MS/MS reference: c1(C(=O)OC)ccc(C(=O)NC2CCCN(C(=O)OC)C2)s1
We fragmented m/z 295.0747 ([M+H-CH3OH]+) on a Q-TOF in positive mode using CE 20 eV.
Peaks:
112.022|0.17
129.048|0.25
135.082|0.03
152.107|0.03
155.028|0.06
168.011|0.07
168.996|0.87
170.990|0.04
252.068|0.11
295.074|1.00
Collision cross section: 164.4
